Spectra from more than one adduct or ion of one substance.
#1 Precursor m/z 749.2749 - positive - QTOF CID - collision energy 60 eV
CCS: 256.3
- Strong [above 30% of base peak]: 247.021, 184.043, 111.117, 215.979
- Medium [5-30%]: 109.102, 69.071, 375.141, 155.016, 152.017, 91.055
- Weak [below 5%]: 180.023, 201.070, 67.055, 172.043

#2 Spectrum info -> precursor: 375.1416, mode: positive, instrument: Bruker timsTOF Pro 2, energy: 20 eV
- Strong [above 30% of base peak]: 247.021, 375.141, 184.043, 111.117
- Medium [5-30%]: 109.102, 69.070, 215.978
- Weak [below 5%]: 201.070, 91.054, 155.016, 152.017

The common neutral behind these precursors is 374.1338 from 749.2749 as [2M+H]+, 374.1343 from 375.1416 as [M+H]+.
Identify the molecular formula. C16H26N2O4S2. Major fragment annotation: from the [2M+H]+ precursor, 215.979 C7H6NO3S2+; 184.043 C8H10NO2S+; 111.117 C8H15+; 109.102 C8H13+; 69.071 C5H9+. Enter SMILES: CNS(=O)(=O)c1cccc(CNS(=O)(=O)CC2(C)CCCCC2)c1.
